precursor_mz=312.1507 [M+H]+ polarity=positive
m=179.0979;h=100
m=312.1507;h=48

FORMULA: C18H18FN3O
SMILES: c1(N(C(=O)Nc2cccc(C)c2)C2=NCCC2)cccc(F)c1
INSTRUMENT: Orbitrap ID-X
COLLISION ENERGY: NCE 15%
